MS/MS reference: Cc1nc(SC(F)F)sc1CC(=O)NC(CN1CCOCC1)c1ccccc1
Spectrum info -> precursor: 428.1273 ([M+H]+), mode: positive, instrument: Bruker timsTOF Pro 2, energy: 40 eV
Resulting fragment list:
m/z 103.055;6, 105.071;6, 120.082;100, 143.994;13, 190.123;60, 193.991;34 <C6H6F2NS2+>, 195.987;4, 221.986;11 <C7H6F2NOS2+>, 341.058;15 <C15H15F2N2OS2+>.
